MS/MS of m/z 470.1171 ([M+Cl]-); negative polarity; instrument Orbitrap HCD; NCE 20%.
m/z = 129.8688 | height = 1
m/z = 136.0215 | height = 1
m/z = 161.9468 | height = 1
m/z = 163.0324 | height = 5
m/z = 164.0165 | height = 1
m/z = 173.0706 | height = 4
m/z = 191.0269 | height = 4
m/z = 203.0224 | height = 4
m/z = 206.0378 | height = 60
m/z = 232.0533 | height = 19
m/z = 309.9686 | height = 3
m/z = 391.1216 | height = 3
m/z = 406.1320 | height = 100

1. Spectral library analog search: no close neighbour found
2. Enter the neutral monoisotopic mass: 435.1477
3. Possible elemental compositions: C21H21N7O2S (-0.1 ppm), C21H27ClN3O3P (-0.4 ppm), C29H17N5 (-1.6 ppm), C18H19F2N7O4 (+2.4 ppm), C22H30NO2PS2 (+4.9 ppm); 97 CHNOPSFCl formulas within 5 ppm
4. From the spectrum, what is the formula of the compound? C21H21N7O2S
5. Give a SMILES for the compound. Cn1c(C(=O)NCCNC(=O)c2c(-n3cnnn3)sc3c2CCC3)cc2ccccc21
